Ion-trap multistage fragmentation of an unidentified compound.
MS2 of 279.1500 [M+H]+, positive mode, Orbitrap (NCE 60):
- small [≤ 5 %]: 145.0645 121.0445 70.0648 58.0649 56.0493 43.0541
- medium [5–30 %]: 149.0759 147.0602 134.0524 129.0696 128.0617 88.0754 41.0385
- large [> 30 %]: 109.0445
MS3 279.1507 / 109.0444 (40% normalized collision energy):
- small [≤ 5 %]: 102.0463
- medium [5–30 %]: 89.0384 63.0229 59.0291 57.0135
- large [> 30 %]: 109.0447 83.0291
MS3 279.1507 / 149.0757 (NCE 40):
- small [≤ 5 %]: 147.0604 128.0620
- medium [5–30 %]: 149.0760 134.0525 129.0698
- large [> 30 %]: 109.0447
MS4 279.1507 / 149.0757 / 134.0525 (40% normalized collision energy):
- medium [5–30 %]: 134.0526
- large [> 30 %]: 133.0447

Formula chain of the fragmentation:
C15H20FN2O2+, minus C8H14N2O2 gives C7H6F+
C15H20FN2O2+, minus C5H10N2O2 gives C10H10F+, minus CH3 gives C9H7F+
Provide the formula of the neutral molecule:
C15H19FN2O2
Compound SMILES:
O=C(NC1CC(c2ccccc2F)C1)N1CC(CO)C1
